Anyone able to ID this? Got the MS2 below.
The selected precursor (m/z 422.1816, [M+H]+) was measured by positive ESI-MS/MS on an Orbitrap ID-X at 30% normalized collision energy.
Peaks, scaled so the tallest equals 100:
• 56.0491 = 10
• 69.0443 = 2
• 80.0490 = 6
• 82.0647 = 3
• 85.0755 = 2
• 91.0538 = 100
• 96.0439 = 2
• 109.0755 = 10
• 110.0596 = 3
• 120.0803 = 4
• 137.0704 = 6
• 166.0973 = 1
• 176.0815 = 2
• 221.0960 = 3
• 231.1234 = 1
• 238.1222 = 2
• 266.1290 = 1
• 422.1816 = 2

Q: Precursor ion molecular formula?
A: C22H24N5O4+
Q: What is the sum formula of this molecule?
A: C22H23N5O4
Q: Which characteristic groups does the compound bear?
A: amide; carbamate; benzene ring
Q: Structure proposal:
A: O=C(NCC(=O)N1CC(n2cc(COc3ccccc3)nn2)C1)OCc1ccccc1
